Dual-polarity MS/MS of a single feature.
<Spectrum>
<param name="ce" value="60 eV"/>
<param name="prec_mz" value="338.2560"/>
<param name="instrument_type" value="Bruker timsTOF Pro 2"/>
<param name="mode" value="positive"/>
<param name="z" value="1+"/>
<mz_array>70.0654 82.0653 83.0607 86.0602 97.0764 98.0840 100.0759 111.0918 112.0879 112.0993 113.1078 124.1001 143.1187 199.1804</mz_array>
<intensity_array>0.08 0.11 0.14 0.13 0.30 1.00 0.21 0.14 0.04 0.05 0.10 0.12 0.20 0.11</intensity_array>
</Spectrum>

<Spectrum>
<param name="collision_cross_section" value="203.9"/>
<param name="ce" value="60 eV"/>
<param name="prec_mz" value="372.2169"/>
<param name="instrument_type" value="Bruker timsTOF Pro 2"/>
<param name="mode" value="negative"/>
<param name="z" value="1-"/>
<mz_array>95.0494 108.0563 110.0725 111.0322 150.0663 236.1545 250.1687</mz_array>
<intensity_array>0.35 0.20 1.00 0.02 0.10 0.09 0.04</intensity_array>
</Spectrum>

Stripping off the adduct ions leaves 337.2487 from 338.2560 as [M+H]+, 337.2475 from 372.2169 as [M+Cl]-.
{"formula": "C17H31N5O2", "fragments": "from the [M+H]+ precursor, 143.1187 C7H15N2O+, 111.0918 C6H11N2+, 100.0759 C5H10NO+, 98.0840 C5H10N2+, 97.0764 C5H9N2+", "smiles": "Cc1cc(NC(=O)CN2CCN(CC(O)C(C)(C)C)CC2)n(C)n1"}
